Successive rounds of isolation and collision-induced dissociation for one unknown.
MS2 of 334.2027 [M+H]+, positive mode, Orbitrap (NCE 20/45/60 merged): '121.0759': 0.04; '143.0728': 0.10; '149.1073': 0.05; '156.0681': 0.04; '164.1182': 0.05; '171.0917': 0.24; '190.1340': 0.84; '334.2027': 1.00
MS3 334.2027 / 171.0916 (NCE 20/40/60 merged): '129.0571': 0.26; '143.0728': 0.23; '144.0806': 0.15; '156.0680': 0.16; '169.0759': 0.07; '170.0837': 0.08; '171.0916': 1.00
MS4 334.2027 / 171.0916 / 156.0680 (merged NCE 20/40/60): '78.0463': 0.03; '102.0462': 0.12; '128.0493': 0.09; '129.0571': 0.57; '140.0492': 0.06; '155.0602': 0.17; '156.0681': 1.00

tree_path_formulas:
C20H24N5+, minus C9H13N3 gives C11H11N2+, minus CH3 gives C10H8N2+
FORMULA: C20H23N5
SMILES: Cc1nc(C)c(C)c(N2CCN(c3ccnc4ccccc34)CC2)n1
